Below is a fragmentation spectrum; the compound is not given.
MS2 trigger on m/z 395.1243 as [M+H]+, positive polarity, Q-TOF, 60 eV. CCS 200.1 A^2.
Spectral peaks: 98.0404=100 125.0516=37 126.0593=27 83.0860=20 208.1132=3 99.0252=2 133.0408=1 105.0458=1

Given [M+H]+, one obtains M = 395.1243 - 1.0073 = 394.1170 Da.
Accurate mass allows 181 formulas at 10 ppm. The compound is C19H20F2N2O3S (+1.9 ppm, 10 rings plus double bonds).
Proposed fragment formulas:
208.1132 C12H15FNO+, loss of C7H6FNO2S
83.0860 C6H11+, loss of C13H10F2N2O3S
Suggested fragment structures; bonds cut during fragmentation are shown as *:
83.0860 *C1CCCCC1
What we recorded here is N-[2-fluoro-5-(3-fluorobenzenesulfonamido)phenyl]cyclohexanecarboxamide, with formula C19H20F2N2O3S and SMILES O=C(Nc1cc(NS(=O)(=O)c2cccc(F)c2)ccc1F)C1CCCCC1.
